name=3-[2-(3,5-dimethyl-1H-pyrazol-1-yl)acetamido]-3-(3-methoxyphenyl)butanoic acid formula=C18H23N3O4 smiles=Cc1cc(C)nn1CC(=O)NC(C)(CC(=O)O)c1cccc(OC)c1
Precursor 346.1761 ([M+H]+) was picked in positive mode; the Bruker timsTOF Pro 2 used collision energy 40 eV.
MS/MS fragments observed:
- 109.076|100 (C6H9N2+)
- 147.081|68 (C10H11O+)
- 154.098|32 (C7H12N3O+)
- 151.076|32 (C9H11O2+)
- 91.054|25 (C7H7+)
- 117.070|8 (C9H9+)
- 175.076|7 (C11H11O2+)
- 132.057|7 (C7H6N3+)
